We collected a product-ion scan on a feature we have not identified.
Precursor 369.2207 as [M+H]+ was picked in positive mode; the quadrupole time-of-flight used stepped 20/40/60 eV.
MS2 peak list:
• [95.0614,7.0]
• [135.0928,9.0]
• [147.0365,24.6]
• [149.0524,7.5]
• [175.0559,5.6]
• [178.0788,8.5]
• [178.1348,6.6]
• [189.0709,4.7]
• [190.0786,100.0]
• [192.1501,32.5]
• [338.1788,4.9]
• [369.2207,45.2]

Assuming [M+H]+, what neutral mass results? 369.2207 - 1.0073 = 368.2134 Da.
45 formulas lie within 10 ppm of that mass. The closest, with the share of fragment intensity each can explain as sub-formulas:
C19H32N2O3S +0.2 ppm, 97%
C17H26F2N6O -0.5 ppm, 97%
C20H25FN6 +2.6 ppm, 100%
C17H29FN6S -6.6 ppm, 93%
Formula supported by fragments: C20H25FN6, +2.6 ppm, RDBE 11.
Fragments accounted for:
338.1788 C19H21FN5+, loss of methylamine (CH5N)
192.1501 C11H18N3+, loss of C9H8FN3
190.0786 C10H9FN3+, loss of C10H17N3
178.1348 C10H16N3+, loss of C10H10FN3
178.0788 C9H9FN3+, loss of C11H17N3
149.0524 C8H6FN2+, loss of C12H20N4
147.0365 C8H4FN2+, loss of C12H22N4
135.0928 C8H11N2+, loss of C12H15FN4
95.0614 C5H7N2+, loss of C15H19FN4
Which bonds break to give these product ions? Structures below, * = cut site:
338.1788 *CCCC(CN(C)c1ncnc2c(F)cccc12)C(*)c1cnn(C)c1
192.1501 *CC1CCCN(C)C1c1cnn(C)c1
190.0786 *CN(C)c1ncnc2c(F)cccc12
178.1348 *C1CCCN(C)C1c1cnn(C)c1
Best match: CN(CC1CCCN(C)C1c1cnn(C)c1)c1ncnc2c(F)cccc12 [C20H25FN6]
